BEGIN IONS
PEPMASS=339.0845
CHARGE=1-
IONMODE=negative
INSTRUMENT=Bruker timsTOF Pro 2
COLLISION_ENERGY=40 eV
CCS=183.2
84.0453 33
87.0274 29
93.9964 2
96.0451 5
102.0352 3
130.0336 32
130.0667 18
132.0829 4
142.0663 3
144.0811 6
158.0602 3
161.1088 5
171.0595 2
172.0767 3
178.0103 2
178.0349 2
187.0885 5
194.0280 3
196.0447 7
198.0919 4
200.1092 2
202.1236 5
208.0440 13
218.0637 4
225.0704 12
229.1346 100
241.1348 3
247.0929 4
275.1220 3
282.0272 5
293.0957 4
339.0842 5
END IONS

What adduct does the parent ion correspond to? [M-H]-
Empirical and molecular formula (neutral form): C15H20N2O3S2
Formula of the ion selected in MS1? C15H19N2O3S2-
Annotate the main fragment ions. 225.0704 C10H13N2O2S-; 208.0440 C10H10NO2S-; 196.0447 C9H10NO2S-; 144.0811 C10H10N-; 130.0667 C9H8N-; 130.0336 C5H8NOS-; 87.0274 C4H7S-; 84.0453 C4H6NO-
Calculate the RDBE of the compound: 7
Best-matching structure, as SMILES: CNS(=O)(=O)c1cccc2c1CCN(C(=O)C1CCSC1)C2
